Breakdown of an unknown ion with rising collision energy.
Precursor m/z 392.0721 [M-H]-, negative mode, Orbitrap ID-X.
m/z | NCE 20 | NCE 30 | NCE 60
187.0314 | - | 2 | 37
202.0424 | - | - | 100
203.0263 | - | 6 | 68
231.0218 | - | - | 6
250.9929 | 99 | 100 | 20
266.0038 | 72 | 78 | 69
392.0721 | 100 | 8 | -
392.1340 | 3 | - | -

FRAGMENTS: 266.0038 C12H9ClNO2S-; 250.9929 C12H8ClO2S-; 187.0314 C12H8Cl-
FORMULA: C19H20ClNO4S
SMILES: O=C(O)C1(NS(=O)(=O)c2ccc(-c3ccc(Cl)cc3)cc2)CCCCC1
